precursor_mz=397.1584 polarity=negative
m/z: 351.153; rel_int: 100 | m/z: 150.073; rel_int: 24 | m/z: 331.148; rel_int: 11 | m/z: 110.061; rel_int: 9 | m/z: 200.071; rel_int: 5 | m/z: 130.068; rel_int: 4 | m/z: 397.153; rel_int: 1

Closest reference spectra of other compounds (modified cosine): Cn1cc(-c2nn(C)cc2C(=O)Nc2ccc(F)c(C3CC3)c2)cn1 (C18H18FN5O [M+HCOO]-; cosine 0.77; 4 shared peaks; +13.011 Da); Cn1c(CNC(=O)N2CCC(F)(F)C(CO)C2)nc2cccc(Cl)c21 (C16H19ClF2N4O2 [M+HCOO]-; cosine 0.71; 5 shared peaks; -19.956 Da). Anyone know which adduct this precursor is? [M+HCOO]-. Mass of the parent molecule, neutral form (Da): 352.1598. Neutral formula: C18H22F2N2O3. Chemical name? 2-(difluoromethyl)-2-methyl-N-[2-(2-methyl-1-benzofuran-3-yl)ethyl]morpholine-4-carboxamide. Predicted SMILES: Cc1oc2ccccc2c1CCNC(=O)N1CCOC(C)(C(F)F)C1. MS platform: Bruker timsTOF Pro 2. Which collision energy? 20 eV. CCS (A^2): 192.7.
